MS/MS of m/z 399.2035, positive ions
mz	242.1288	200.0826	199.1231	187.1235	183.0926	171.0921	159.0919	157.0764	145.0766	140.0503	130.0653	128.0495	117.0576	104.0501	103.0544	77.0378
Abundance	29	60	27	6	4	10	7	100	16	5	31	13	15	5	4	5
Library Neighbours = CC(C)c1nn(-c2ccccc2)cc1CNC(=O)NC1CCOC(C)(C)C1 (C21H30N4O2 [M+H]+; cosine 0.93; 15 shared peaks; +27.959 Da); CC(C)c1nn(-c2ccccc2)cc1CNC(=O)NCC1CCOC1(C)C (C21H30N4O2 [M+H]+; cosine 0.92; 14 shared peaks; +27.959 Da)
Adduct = [M+H]+
Neutral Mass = 398.1954
Candidate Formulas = C21H26N4O4 (+2.1 ppm), C17H34O8S (-3.1 ppm), C17H30F3N2O3P (+4.0 ppm), C16H29ClF6N2 (+9.7 ppm); 90 CHNOPSFCl formulas within 10 ppm
Formula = C21H26N4O4
Fragments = 242.1288 C14H16N3O+; 200.0826 C11H10N3O+; 199.1231 C13H15N2+; 157.0764 C10H9N2+; 145.0766 C9H9N2+
Diagnostic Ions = 77.0378 = phenyl
Smiles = CC(C)c1nn(-c2ccccc2)cc1CNC(=O)N1CC2COCC2(C(=O)O)C1
Instrument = Bruker timsTOF Pro 2
Collision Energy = 60 eV
Ccs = 199.2
